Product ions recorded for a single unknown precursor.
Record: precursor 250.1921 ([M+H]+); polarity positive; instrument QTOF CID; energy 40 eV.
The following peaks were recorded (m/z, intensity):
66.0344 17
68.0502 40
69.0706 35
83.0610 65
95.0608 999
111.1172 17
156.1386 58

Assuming [M+H]+, subtracting the adduct gives 250.1921 - 1.0073 = 249.1848 Da for the neutral.
Exam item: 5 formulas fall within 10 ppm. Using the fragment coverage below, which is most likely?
C11H24FN3O2 -1.7 ppm, 9%
C14H23N3O +2.9 ppm, 100%
C12H28NO2P -3.8 ppm, 90%
C13H28ClNO -4.5 ppm, 0%
C7H20FN9 +9.0 ppm, 16%
Flag: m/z 83.0610 has no C12H28NO2P-derived formula; C14H23N3O gives C4H7N2+.
Highest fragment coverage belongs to C14H23N3O, which deviates by +2.9 ppm and has RDBE 5.
Diagnostic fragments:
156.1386 C9H18NO+, loss of C5H6N2
95.0608 C5H7N2+, loss of C9H17NO
83.0610 C4H7N2+, loss of C10H17NO
69.0706 C5H9+, loss of C9H15N3O
68.0502 C4H6N+, loss of C10H18N2O
Putative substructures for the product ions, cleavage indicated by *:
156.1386 *NC(=O)C1CCCC1CCC
95.0608 *Cc1c[nH]nc1C
83.0610 *c1c[nH]nc1C
Assigned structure c1[nH]nc(C)c1CNC(=O)C1CCCC1CCC; molecular formula C14H23N3O.
